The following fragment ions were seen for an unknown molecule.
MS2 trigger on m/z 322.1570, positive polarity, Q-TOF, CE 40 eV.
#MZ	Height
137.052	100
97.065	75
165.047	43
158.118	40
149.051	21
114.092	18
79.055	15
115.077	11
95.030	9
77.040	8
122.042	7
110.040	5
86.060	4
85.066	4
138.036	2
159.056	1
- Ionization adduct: [M+H]+
- Determine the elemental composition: C16H20FN3O3
- Compound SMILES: CN(Cc1nc(-c2ccc(F)cc2)no1)C1(CO)CCOCC1
